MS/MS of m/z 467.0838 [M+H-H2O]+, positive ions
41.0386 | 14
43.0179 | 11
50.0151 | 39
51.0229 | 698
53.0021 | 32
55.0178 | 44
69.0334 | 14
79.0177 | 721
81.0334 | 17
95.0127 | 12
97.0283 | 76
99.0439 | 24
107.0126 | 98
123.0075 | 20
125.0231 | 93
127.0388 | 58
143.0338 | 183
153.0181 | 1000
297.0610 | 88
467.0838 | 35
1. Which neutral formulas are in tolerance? C24H17N6O2PS (-0.1 ppm), C16H31Cl2O8PS (+3.4 ppm), C20H20O14 (+3.7 ppm), C19H13FN8O7 (-4.2 ppm), C21H16F4N2O7 (-4.7 ppm); 244 CHNOPSFCl formulas within 5 ppm
2. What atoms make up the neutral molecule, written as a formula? C20H20O14
3. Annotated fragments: 153.0181 C7H5O4+, 143.0338 C6H7O4+, 79.0177 C5H3O+
4. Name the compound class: Benzene and substituted derivatives
5. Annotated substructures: ester; phenol; alcohol; benzene ring
6. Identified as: Hamamelitannin
7. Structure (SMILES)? O=C(OCC1OC(O)C(O)(COC(=O)c2cc(O)c(O)c(O)c2)C1O)c1cc(O)c(O)c(O)c1
8. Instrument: Orbitrap ID-X, MSn scans merged into one pseudo-MS2
9. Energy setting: merged NCE 15/20/40/60
